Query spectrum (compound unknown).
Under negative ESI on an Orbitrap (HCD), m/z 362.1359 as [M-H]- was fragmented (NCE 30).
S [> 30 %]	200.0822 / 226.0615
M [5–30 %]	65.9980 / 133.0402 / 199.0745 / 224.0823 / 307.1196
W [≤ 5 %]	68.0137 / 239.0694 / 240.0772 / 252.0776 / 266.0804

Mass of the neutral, [M-H]- basis: 362.1359 + 1.0073 = 363.1432 Da
Got 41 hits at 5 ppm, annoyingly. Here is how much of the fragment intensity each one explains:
C17H21N3O6 +0.4 ppm, 98%
C10H21N9O4S -1.5 ppm, 100%
C18H17N7O2 -3.3 ppm, 100%
C20H20F3NO2 -4.0 ppm, 96%
C15H26NO7P -4.2 ppm, 96%
Coverage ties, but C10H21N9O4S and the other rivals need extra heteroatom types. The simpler C18H17N7O2 is right (-3.3 ppm; RDBE 14).
Here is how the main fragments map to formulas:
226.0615 C12H8N3O2-, loss of C6H8N4
200.0822 C11H10N3O-, loss of C7H6N4O
These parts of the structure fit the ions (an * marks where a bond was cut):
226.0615 *C(=O)Nc1cccc(-c2nc(C)cc(=O)[nH]2)c1
200.0822 *Nc1cccc(-c2nc(C)cc(=O)[nH]2)c1
Note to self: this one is Cc1cc(=O)[nH]c(-c2cccc(NC(=O)c3cn(CCCC#N)nn3)c2)n1, C18H17N7O2.
